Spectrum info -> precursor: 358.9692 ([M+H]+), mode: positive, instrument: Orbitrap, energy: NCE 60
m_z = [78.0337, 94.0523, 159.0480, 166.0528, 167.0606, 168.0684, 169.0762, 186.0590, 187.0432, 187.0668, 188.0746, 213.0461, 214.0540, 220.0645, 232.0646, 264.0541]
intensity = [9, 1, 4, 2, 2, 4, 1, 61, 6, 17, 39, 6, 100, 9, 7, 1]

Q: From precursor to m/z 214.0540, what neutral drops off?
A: H2IO
Q: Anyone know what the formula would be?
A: C12H8FIN2O2
Q: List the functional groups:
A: carboxylic acid, aniline nitrogen, benzene ring, pyridine, aryl fluoride
Q: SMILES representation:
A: O=C(O)c1ccncc1Nc1ccc(I)cc1F
